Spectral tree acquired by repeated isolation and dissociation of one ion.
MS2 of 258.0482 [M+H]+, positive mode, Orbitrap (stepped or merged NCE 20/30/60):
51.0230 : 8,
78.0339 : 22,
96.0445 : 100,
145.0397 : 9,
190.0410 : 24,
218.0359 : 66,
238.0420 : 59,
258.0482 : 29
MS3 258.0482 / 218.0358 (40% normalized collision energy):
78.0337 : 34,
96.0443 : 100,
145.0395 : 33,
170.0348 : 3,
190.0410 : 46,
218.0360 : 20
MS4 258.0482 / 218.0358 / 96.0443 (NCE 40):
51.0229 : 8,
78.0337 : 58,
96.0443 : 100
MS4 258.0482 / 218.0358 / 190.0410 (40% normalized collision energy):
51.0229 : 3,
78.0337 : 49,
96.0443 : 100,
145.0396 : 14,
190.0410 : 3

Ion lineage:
C10H7F3N3O2+, minus F2H2 gives C10H5FN3O2+, minus CO gives C9H5FN3O+
Question: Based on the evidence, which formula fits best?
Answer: C10H6F3N3O2
Question: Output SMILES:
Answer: O=C(O)c1cnn(-c2ccccn2)c1C(F)(F)F
Question: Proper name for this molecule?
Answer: 1-(pyridin-2-yl)-5-(trifluoromethyl)-1H-pyrazole-4-carboxylic acid
